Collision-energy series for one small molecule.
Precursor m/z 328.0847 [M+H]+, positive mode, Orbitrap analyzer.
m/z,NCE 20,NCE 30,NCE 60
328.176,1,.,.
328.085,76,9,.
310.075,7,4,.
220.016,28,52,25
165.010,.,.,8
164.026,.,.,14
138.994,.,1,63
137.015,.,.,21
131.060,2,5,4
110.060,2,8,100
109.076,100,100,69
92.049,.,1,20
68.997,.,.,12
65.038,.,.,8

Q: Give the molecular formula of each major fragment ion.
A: 220.016 C11H7ClNO2+, 164.026 C9H7ClN+, 109.076 C6H9N2+, 92.049 C6H6N+
Q: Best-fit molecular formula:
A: C17H14ClN3O2
Q: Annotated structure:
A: O=C(Cc1cc(-c2ccc(Cl)cc2)on1)NCc1ccccn1
